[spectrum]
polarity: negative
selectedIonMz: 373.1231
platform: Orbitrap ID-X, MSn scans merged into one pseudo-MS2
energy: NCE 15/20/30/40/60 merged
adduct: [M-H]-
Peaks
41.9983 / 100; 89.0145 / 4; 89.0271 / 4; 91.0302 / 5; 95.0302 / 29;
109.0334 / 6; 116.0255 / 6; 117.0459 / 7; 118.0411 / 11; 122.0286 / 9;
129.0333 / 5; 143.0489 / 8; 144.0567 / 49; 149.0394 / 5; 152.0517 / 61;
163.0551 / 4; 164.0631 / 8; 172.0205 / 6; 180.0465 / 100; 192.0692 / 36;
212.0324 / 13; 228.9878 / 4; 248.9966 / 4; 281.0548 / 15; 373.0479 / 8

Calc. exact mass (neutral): 374.1303
What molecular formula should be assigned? C17H16F2N6O2
Q: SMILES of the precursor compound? Cc1nnnn1-c1cc(NC(=O)NCC(O)c2ccc(F)cc2)ccc1F
